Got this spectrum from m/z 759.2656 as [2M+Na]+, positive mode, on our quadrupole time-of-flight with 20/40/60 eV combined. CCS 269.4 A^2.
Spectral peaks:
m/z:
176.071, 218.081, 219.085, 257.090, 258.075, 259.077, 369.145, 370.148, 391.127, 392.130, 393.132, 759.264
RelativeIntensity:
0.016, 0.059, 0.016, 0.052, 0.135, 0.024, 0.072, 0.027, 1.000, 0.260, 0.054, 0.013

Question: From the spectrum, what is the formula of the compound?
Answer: C20H20N2O5
Question: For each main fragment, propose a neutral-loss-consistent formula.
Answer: 391.127 C20H20N2NaO5+, 257.090 C12H14N2NaO3+, 218.081 C12H12NO3+
Question: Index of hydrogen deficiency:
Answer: 12
Question: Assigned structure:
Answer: CC1Oc2ccccc2N(CCC(=O)NC(C(=O)O)c2ccccc2)C1=O
